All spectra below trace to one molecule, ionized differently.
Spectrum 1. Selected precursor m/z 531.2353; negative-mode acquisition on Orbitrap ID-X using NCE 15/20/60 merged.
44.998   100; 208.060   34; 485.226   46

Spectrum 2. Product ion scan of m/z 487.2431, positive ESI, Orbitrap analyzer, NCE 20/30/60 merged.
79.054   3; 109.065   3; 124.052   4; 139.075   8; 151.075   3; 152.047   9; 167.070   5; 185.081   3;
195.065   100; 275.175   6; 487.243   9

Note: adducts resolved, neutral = 486.2371 from 531.2353 as [M+HCOO]-; 486.2358 from 487.2431 as [M+H]+.
Formula: C26H34N2O7
Fragments: from the [M+H]+ precursor, 275.175 C16H23N2O2+, 195.065 C10H11O4+, 167.070 C9H11O3+, 152.047 C8H8O3+, 139.075 C8H11O2+
Smiles: COc1cc(CNC(=O)C2(C)CCN(C(=O)c3cc(OC)c(OC)c(OC)c3)CC2)cc(OC)c1
Name: N-[(3,5-DIMETHOXYPHENYL)METHYL]-4-METHYL-1-(3,4,5-TRIMETHOXYBENZOYL)PIPERIDINE-4-CARBOXAMIDE
